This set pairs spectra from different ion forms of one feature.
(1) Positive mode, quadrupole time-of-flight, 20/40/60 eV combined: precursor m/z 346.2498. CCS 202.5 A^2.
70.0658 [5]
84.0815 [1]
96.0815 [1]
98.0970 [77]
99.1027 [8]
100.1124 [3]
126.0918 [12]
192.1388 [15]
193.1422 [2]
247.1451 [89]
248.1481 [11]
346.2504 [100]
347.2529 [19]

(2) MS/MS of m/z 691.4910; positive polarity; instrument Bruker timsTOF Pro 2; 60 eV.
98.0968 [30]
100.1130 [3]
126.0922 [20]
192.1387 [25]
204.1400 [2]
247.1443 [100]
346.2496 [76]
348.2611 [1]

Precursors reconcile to 345.2425 from 346.2498 as [M+H]+, 345.2419 from 691.4910 as [2M+H]+.
formula: C20H31N3O2
fragments: from the [2M+H]+ precursor, 346.2496 C20H32N3O2+; 247.1443 C14H19N2O2+; 192.1387 C12H18NO+; 126.0922 C7H12NO+; 98.0968 C6H12N+
smiles: c1cc(OC2CCN(C)CC2)ccc1CNC(=O)N1CCCCC1C
name: 2-methyl-N-({4-[(1-methylpiperidin-4-yl)oxy]phenyl}methyl)piperidine-1-carboxamide
